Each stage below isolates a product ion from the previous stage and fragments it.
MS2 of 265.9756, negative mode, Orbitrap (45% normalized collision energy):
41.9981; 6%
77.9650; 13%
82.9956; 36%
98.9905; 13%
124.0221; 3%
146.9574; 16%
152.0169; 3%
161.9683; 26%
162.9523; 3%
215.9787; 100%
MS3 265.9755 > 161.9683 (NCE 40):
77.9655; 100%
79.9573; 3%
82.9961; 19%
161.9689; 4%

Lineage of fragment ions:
C8H6F2NO3S2- -(C4H2F2O)-> C4H4NO2S2-
{"adduct": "[M-H]-", "formula": "C8H7F2NO3S2", "smiles": "O=C(NS(=O)(=O)c1cccs1)C1CC1(F)F"}
